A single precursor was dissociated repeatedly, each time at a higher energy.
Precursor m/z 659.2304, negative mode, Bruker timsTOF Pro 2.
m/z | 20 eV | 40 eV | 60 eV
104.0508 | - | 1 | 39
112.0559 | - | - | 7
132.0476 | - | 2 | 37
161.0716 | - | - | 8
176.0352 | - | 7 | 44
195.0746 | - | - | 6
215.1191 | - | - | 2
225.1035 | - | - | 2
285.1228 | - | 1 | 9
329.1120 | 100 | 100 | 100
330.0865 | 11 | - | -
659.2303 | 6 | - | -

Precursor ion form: [2M-H]-. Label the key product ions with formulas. 329.1120 C15H16F3N2O3-; 176.0352 C9H6NO3-; 104.0508 C7H6N-. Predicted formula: C15H17F3N2O3. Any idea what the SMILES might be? CC1(C(F)(F)F)CCN(C(=O)NCc2cccc(C(=O)O)c2)C1.
